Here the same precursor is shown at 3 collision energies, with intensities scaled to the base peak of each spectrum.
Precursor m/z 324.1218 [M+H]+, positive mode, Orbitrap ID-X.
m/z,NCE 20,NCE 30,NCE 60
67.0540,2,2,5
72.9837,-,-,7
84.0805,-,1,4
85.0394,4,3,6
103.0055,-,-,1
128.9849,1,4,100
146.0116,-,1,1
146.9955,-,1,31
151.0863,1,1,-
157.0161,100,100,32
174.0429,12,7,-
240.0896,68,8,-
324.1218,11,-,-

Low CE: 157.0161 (C6H6ClN2O+) most intense. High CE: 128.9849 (C4H2ClN2O+) most intense.
Formula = C14H18ClN5O2
Smiles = CCn1ncc(Cl)c1C(=O)NC1CCCC1Oc1cn[nH]c1
